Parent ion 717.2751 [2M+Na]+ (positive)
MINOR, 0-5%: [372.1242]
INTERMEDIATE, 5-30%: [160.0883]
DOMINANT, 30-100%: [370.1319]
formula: C16H21N5O2S
precursor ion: C32H42N10NaO4S2+
smiles: c1nc(S(=O)(=O)Nc2ccc3c(c2)nc(C)n3C)cn1CC(C)C
instrument: Bruker timsTOF Pro 2
collision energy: stepped 20/40/60 eV
ccs: 265.1
